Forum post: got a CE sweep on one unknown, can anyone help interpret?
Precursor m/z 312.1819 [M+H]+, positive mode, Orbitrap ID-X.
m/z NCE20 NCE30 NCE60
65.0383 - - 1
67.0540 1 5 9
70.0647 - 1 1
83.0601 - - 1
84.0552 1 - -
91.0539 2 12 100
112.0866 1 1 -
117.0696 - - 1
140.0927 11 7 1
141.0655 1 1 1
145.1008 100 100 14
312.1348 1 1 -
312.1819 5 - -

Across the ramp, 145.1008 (C11H13+) is the base peak at the low end and 91.0539 (C7H7+) at the high end.
Formula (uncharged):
C17H21N5O
Structure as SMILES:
C1C(c2nn[nH]n2)CCN1C(=O)C1(c2ccccc2)CCCC1
